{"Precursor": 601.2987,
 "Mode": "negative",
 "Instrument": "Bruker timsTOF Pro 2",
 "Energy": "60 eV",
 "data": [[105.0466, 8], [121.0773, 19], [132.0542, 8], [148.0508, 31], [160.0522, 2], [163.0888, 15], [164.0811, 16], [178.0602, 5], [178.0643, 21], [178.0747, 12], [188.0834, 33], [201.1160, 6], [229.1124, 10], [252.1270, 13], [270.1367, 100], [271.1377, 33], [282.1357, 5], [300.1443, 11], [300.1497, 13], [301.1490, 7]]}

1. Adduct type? [2M-H]-
2. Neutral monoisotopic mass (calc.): 301.1539
3. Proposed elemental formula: C15H19N5O2
4. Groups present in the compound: amide, pyrazole
5. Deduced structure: c1c(C)nnc(CC)c1C(=O)NC1CCOC1c1ccn[nH]1
6. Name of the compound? 3-ethyl-6-methyl-N-[(2S,3S)-2-(1H-pyrazol-5-yl)oxolan-3-yl]pyridazine-4-carboxamide
